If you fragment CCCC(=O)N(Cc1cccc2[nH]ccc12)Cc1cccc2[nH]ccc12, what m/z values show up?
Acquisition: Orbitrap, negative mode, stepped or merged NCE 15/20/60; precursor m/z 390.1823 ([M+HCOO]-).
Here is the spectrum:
M/Z  intensity
44.998  50.9
86.061  31.2
116.050  3.2
215.119  70.9
344.176  100.0
